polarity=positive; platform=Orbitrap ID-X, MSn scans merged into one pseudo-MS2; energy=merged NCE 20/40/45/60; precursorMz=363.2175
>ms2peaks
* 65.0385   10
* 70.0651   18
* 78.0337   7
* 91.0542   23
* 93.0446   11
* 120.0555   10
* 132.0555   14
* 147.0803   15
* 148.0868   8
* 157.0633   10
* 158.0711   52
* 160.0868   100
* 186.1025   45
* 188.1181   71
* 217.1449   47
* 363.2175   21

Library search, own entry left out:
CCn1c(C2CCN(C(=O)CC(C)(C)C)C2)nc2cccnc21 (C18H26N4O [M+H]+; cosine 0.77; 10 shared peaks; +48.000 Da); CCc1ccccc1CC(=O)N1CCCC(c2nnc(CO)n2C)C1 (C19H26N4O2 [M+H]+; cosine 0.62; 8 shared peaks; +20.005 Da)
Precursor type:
[M+H]+
What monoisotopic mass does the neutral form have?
362.2107
Which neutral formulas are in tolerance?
C12H24F2N10O (-0.1 ppm), C18H31FO6 (-0.7 ppm), C22H26N4O (-1.2 ppm), C21H30O5 (+2.5 ppm); 18 CHNOPSFCl formulas within 5 ppm
Which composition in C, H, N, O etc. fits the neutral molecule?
C22H26N4O
What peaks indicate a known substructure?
91.0542 = benzyl/tropylium, 70.0651 = pyrrolinium (proline/pyrrolidine immonium)
Tentative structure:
CCn1c(C2CCN(C(=O)CCCc3ccccc3)C2)nc2cccnc21
Record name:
1-(3-{3-ETHYL-3H-IMIDAZO[4,5-B]PYRIDIN-2-YL}PYRROLIDIN-1-YL)-4-PHENYLBUTAN-1-ONE
